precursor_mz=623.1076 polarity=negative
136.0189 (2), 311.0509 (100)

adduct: [2M-H]-
neutral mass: 312.0580
formula: C13H13FN2O4S
fragments: 311.0509 C13H12FN2O4S-
groups: carboxylic acid, nitrile, sulfonamide, benzene ring, pyrrolidine, aryl fluoride
smiles: C1CCC(C)(C(=O)O)N1S(=O)(=O)c1cccc(F)c1C#N
instrument: Bruker timsTOF Pro 2
collision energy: 20 eV
ccs: 222.7
